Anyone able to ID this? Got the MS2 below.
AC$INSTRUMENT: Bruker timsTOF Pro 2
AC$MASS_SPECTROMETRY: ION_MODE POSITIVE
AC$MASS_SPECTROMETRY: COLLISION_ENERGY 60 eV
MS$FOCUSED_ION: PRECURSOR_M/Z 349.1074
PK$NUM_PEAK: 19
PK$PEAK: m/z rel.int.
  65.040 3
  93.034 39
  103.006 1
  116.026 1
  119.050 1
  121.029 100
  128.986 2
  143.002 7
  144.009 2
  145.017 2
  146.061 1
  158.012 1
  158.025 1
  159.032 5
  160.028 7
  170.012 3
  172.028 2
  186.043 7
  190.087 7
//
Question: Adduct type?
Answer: [M+H]+
Question: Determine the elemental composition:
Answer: C16H17ClN4O3
Question: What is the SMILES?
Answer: COc1ncc(Cl)c(N2CCN(C(=O)c3ccc(O)cc3)CC2)n1
